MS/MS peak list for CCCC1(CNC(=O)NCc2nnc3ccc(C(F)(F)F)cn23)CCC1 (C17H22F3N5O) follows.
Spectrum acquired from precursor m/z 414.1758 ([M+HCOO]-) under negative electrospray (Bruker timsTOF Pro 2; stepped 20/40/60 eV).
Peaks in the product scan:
Minor:
119.005 / 126.009 / 166.022 [C7H2F2N3-] / 175.042 [C8H4FN4-] / 181.135 [C10H17N2O-]
Moderate:
146.016 [C7HFN3-] / 215.055 [C8H6F3N4-]
Major:
186.028 [C7H3F3N3-] / 368.171 [C17H21F3N5O-]
